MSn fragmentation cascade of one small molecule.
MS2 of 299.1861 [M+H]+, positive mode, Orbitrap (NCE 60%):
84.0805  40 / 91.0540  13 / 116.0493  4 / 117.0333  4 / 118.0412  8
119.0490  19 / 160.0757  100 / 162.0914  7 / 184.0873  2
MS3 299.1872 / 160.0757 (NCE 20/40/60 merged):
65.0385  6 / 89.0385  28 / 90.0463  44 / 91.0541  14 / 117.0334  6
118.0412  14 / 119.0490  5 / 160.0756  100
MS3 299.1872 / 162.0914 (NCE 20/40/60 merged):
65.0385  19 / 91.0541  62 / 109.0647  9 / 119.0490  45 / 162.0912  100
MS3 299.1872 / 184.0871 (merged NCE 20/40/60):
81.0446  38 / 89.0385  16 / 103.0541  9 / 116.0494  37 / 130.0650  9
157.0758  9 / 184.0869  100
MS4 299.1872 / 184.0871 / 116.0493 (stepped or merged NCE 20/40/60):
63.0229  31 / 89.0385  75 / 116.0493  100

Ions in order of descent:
C17H23N4O+, minus C7H13N3 gives C10H10NO+
C17H23N4O+, minus C7H11N3 gives C10H12NO+
C17H23N4O+, minus C6H13NO gives C11H10N3+, minus C3H4N2 gives C8H6N+
{"formula": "C17H22N4O", "smiles": "O=C(NCCN1CCCC1)c1cccc(Cn2ccnc2)c1"}
